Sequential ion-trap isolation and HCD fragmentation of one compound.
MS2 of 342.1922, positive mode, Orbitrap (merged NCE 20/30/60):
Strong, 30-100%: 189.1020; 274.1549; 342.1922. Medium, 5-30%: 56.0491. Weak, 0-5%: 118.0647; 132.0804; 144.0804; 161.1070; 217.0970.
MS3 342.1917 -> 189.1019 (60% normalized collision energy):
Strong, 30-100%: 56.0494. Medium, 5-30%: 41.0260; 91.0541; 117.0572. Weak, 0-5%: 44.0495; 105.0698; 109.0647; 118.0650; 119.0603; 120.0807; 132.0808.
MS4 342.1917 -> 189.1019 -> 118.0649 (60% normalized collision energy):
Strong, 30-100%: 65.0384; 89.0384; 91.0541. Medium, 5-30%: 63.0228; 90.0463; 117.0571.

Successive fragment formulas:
C18H24N5O2+ -(C7H11N3O)-> C11H13N2O+ -(C3H5NO)-> C8H8N+
- What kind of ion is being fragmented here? [M+H]+
- Identify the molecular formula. C18H23N5O2
- Which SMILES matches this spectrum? Cc1ccc(N2CCN(CC(=O)NCCCn3ccnc3)C2=O)cc1
